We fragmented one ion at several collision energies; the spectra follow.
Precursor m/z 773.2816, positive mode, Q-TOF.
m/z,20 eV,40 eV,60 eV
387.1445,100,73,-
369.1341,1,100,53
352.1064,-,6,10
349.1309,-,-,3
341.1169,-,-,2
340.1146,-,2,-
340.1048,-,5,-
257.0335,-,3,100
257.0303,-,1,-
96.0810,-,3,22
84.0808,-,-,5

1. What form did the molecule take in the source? [2M+H]+
2. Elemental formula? C17H18F4N4O2
3. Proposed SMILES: NCC1(O)CCN(C(=O)c2cnn(-c3ccccc3F)c2C(F)(F)F)CC1
